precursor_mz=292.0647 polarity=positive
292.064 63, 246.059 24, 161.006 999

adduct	[M+H]+
formula	C14H13NO4S
fragments	161.006 C9H5OS+
smiles	O=C(O)C1CN(C(=O)c2csc3ccccc23)CCO1
name	4-(1-benzothiophene-3-carbonyl)morpholine-2-carboxylic acid
instrument	Bruker timsTOF Pro 2
collision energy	20 eV
ccs	161.1
